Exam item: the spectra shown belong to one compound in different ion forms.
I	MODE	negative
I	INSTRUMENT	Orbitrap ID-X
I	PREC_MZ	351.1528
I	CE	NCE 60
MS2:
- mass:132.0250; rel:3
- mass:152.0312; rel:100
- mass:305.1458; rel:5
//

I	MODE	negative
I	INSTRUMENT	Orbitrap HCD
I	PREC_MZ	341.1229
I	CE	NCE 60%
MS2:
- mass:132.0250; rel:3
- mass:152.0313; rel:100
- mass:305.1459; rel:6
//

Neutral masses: 306.1546 from 351.1528 as [M+HCOO]-; 306.1535 from 341.1229 as [M+Cl]-.
Formula	C17H20F2N2O
Fragments	from the [M+HCOO]- precursor, 305.1458 C17H19F2N2O-; 152.0312 C8H4F2N-; 132.0250 C8H3FN-
Smiles	CC1(C)CCC(NC(=O)c2cc3c(F)cc(F)cc3[nH]2)CC1
